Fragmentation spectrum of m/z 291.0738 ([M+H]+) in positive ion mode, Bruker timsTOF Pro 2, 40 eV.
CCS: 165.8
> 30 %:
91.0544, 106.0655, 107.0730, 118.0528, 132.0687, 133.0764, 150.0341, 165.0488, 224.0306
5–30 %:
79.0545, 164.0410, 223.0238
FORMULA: C13H14N4S2
SMILES: Cc1cccc(Nc2nnc(SCCCC#N)s2)c1
